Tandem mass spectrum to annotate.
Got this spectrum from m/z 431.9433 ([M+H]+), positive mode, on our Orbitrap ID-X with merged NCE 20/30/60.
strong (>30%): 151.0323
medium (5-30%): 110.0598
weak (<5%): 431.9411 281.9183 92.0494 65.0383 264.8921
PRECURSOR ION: C14H12ClIN3OS+
FRAGMENTS: 151.0323 C7H7N2S+
FORMULA: C14H11ClIN3OS
GROUPS: amide, benzene ring, pyridine, aryl chloride
SMILES: Cc1ccnc(NC(=S)NC(=O)c2cc(I)ccc2Cl)c1
